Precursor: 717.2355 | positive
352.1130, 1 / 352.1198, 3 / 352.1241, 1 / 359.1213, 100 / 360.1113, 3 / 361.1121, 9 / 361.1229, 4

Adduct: [2M+H]+
Formula: C14H22N4O3S2
Instrument: Bruker timsTOF Pro 2
Collision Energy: 20 eV
Ccs: 276.3
